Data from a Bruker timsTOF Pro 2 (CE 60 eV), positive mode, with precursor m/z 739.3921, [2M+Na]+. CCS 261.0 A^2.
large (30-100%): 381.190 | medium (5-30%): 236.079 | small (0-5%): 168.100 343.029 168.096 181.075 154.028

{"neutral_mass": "358.2005", "formula": "C19H26N4O3", "fragments": "381.190 C19H26N4NaO3+; 236.079 C12H11N3NaO+; 168.100 C7H15NNaO2+", "smiles": "CCOCC1CN(C(=O)NCc2ccccc2-n2ccc(C)n2)CCO1"}
